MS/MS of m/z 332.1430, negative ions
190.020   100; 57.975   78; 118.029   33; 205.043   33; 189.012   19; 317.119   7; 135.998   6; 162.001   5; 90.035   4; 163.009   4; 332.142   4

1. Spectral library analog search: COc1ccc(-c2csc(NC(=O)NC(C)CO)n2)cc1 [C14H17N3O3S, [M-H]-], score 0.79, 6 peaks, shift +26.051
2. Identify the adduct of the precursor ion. [M-H]-
3. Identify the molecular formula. C17H23N3O2S
4. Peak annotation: 317.119 C16H19N3O2S-, 205.043 C10H9N2OS-, 190.020 C9H6N2OS-, 189.012 C9H5N2OS-
5. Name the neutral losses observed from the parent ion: CH3 (a methyl radical) to 317.119
6. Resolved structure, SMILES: COc1ccc(-c2cnc(SCCNC(=O)C(C)(C)C)[nH]2)cc1
7. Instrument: Orbitrap ID-X, MSn scans merged into one pseudo-MS2
8. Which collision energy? merged NCE 20/30/40/60
